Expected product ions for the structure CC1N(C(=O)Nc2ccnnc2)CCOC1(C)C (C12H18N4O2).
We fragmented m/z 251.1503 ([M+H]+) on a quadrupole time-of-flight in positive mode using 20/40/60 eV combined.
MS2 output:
**Dominant** 122.0357,130.1236,156.1027,251.1510
**Intermediate** 70.0297,87.0809,88.0398
**Minor** 97.0402
